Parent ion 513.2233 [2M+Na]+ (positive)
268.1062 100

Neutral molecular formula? C13H15N3O2. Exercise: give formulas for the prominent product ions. 268.1062 C13H15N3NaO2+. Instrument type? Bruker timsTOF Pro 2. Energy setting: 20 eV. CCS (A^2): 226.4.
